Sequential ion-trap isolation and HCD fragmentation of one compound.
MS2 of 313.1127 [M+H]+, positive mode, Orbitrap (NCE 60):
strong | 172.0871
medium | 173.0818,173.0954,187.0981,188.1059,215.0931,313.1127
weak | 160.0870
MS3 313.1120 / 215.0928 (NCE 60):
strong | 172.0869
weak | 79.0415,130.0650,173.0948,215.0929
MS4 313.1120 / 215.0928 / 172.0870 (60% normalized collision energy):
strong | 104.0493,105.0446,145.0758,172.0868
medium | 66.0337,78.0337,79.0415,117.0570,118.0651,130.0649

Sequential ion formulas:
C16H17N4OS+, minus C5H6S gives C11H11N4O+, minus CHNO gives C10H10N3+
Molecular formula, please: C16H16N4OS. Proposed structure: Cn1nc(-c2ccncc2)cc1CNC(=O)Cc1cccs1.
